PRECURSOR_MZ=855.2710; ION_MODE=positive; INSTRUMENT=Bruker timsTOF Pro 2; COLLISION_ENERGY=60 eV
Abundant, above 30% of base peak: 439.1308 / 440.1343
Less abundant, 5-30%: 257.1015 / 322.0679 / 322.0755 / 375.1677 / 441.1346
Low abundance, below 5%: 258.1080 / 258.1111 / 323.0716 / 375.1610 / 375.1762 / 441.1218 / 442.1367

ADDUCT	[2M+Na]+
NEUTRAL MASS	416.1406
FORMULA	C21H24N2O5S
RDBE	11
SMILES	CC(C)(C)NC(=O)COC(=O)c1cccc(S(=O)(=O)N2CCc3ccccc32)c1
